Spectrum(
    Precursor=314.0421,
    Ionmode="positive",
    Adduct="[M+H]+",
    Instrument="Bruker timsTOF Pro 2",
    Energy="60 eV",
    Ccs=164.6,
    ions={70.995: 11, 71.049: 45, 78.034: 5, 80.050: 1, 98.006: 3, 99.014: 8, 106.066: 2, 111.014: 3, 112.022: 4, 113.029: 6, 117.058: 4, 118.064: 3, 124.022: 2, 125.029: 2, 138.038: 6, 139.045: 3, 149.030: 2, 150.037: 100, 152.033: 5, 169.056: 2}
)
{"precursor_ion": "C14H14ClFNO2S+", "fragments": "150.037 C8H8NS+, 99.014 C4H5NS+, 71.049 C4H7O+", "formula": "C14H13ClFNO2S", "rdbe": "8", "groups": "benzene ring; thiazole; aryl fluoride; aryl chloride", "smiles": "Fc1ccc(Cl)c(OCc2csc(C3CCCO3)n2)c1"}
